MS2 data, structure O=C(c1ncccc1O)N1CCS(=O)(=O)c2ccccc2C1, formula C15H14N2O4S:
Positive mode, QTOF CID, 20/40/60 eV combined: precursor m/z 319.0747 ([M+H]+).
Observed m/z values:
319.0757	100	C15H15N2O4S+
94.0295	49	C5H4NO+
198.0594	49	C9H12NO2S+
165.0665	22	C8H9N2O2+
122.0246	20	C6H4NO2+
121.0406	12	C6H5N2O+
169.0324	4	C8H9O2S+
112.0400	3
CCS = 165.3
